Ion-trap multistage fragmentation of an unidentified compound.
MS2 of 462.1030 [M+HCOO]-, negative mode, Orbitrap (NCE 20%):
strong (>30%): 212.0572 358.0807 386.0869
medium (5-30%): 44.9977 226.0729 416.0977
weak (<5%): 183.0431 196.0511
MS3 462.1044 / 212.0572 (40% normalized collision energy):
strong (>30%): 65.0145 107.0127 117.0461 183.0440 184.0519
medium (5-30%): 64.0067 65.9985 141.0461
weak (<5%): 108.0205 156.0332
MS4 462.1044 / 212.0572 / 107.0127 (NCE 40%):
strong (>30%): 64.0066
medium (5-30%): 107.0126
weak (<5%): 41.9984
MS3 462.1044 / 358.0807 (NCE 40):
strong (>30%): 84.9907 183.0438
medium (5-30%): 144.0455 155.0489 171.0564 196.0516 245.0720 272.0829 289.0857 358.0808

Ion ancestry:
C20H15F3N5O5-, minus C10H9F3O4 gives C10H6N5O-
formula: C19H14F3N5O3
smiles: O=c1c2nnn(-c3ccccc3)c2ncn1CC(O)c1ccc(OC(F)(F)F)cc1
